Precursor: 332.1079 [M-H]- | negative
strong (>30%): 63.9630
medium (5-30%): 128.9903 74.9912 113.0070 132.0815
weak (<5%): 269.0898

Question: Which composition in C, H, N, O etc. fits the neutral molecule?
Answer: C16H19N3O3S
Question: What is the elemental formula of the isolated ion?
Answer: C16H18N3O3S-
Question: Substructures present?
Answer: amide, sulfone, benzene ring, pyrazole
Question: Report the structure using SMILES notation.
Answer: CC(C(=O)NC1CC1)S(=O)(=O)Cc1ccc(-n2cccn2)cc1
Question: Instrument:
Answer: Bruker timsTOF Pro 2
Question: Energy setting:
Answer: 60 eV
Question: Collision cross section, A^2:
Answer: 176.9
